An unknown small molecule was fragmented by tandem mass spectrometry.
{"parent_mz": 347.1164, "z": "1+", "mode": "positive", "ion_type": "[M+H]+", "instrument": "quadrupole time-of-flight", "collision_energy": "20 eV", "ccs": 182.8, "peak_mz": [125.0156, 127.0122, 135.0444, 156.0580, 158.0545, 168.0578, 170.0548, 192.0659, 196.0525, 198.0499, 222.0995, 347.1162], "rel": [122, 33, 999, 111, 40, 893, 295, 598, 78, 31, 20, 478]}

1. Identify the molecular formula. C18H19ClN2O3
2. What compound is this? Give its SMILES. COc1ccc(C(=O)NC(=O)CN(C)Cc2ccccc2Cl)cc1
